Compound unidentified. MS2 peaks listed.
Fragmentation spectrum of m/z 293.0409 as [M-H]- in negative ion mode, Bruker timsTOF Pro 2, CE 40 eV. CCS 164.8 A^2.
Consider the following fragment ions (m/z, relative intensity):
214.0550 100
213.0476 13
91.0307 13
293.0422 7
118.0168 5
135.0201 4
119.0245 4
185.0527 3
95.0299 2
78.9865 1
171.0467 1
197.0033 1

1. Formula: C13H11FN2O3S
2. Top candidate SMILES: CS(=O)(=O)c1ccc(NC(=O)c2cccc(F)c2)cn1
